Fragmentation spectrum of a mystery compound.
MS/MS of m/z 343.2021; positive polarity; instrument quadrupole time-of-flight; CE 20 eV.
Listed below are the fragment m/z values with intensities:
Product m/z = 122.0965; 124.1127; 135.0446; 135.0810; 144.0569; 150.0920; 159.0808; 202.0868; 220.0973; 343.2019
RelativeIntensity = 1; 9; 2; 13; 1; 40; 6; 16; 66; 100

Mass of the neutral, [M+H]+ basis: 343.2021 - 1.0073 = 342.1948 Da
Mass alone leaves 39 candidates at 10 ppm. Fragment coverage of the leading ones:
C11H28FN6O3P +1.1 ppm, 49%
C20H26N2O3 +1.4 ppm, 98%
C10H24F2N8O3 +2.6 ppm, 64%
C15H27ClN6O +3.9 ppm, 82%
Note: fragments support C20H26N2O3 best. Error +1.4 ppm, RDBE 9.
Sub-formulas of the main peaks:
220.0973 C12H14NO3+, loss of C8H13N
202.0868 C12H12NO2+, loss of C8H15NO
159.0808 C11H11O+, loss of C9H16N2O2
150.0920 C9H12NO+, loss of C11H15NO2
135.0810 C9H11O+, loss of C11H16N2O2
124.1127 C8H14N+, loss of C12H13NO3
Name: 1-(1-ethyl-2,5-dimethyl-1H-pyrrole-3-carbonyl)-5-(3-methoxyphenyl)pyrrolidin-3-ol; Formula: C20H26N2O3; SMILES: CCn1c(C)cc(C(=O)N2CC(O)CC2c2cccc(OC)c2)c1C
